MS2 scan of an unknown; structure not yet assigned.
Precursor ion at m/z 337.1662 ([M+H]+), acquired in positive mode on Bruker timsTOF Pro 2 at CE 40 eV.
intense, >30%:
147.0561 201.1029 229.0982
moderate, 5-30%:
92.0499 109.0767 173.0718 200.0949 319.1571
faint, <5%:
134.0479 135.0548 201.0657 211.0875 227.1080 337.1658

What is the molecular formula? C19H20N4O2. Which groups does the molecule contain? amide, aniline nitrogen, benzene ring, pyridine, piperidine. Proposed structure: C1(C(=O)NCc2ccccn2)CCN(c2nc3ccccc3o2)CC1.
